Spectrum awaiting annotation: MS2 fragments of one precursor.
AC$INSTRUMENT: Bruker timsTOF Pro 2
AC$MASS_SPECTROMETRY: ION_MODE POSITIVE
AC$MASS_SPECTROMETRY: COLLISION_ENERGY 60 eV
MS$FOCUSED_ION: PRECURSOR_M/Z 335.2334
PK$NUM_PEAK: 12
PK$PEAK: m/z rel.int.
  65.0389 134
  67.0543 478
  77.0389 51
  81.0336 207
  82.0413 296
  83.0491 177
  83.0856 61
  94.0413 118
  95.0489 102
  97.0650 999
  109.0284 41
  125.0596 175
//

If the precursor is [M+H]+, then M = 335.2334 - 1.0073 = 334.2261 Da.
Elemental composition C19H30N2O3 (+1.4 ppm, RDBE 6), picked from 16 formulas within 10 ppm.
Proposed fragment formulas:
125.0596 C7H9O2+, loss of C12H22N2O
97.0650 C6H9O+, loss of C13H22N2O2
95.0489 C6H7O+, loss of C13H24N2O2
94.0413 C6H6O+, loss of C13H25N2O2
83.0491 C5H7O+, loss of C14H24N2O2
82.0413 C5H6O+, loss of C14H25N2O2
81.0336 C5H5O+, loss of C14H26N2O2
67.0543 C5H7+, loss of C14H24N2O3
65.0389 C5H5+, loss of C14H26N2O3
Explained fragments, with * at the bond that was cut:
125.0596 *Cc1ccc(COC)o1
95.0489 *Cc1ccc(C*)o1
94.0413 *Cc1ccc(C*)o1
67.0543 *CCCCC*
The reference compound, C1CCC(C(=O)NC2CCN(Cc3ccc(COC)o3)CC2)CC1, has the formula C19H30N2O3.
